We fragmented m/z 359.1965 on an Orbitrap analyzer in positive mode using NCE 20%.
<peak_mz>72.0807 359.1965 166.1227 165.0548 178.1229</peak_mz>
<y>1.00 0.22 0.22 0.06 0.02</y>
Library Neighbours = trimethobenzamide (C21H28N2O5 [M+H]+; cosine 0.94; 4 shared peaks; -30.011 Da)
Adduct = [M+H]+
Formula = C20H26N2O4
Smiles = c1(OC)ccc(C(=O)NCc2ccc(OCCN(C)C)cc2)cc1OC
Name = Itopride
